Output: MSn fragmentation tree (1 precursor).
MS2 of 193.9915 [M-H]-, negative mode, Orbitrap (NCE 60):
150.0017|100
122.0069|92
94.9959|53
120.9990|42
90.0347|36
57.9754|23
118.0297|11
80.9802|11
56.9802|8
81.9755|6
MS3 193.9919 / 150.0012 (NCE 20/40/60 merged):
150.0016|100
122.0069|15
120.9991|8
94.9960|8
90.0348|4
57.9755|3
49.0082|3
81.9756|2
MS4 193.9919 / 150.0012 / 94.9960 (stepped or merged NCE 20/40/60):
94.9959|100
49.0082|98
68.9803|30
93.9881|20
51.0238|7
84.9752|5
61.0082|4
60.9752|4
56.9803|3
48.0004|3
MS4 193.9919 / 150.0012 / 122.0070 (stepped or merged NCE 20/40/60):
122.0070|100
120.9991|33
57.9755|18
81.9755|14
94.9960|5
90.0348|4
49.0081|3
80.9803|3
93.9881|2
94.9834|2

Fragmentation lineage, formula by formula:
C8H4NO3S-, minus CO2 gives C7H4NOS-, minus C2HNO gives C5H3S-
C8H4NO3S-, minus CO2 gives C7H4NOS-, minus CO gives C6H4NS-
Top-ranked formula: C8H5NO3S. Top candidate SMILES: O=C(O)c1cc2ccsc2c(=O)[nH]1.
